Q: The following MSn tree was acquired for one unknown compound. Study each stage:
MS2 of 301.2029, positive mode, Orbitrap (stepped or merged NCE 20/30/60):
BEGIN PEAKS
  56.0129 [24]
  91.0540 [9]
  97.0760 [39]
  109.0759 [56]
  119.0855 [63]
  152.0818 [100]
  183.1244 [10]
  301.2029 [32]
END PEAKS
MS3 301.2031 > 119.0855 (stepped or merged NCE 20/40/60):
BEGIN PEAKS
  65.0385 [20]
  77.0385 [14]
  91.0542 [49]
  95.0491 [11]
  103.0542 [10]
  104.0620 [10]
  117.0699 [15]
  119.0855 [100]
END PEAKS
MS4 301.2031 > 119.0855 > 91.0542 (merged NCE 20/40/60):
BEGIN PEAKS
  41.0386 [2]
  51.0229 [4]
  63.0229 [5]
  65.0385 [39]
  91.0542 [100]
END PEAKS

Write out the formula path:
C17H25N4O+ -(C8H14N4O)-> C9H11+ -(C2H4)-> C7H7+
Ionization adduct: [M+H]+
Suggest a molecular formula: C17H24N4O
SMILES: Cc1ccc(C(C)N(C)C(=O)NCc2cc(C)nn2C)cc1
